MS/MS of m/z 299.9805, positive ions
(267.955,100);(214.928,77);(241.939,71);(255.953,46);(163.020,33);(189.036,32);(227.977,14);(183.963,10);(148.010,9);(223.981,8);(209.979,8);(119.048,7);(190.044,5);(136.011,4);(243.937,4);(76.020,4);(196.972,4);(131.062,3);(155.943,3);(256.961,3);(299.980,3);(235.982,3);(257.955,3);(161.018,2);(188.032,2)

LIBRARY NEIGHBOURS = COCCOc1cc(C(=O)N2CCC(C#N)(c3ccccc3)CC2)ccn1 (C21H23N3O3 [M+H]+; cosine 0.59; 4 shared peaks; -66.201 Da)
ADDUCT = [M+H-CH3OH]+
NEUTRAL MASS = 330.9990
FORMULA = C11H14BrN3O2S
PRECURSOR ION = C10H11BrN3OS+
GROUPS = methoxy, thioether, pyridine, imidazole, aryl bromide
SMILES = COC(CSc1nc2cc(Br)c(C)nc2[nH]1)OC
INSTRUMENT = Bruker timsTOF Pro 2
COLLISION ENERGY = 40 eV
CCS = 165.9
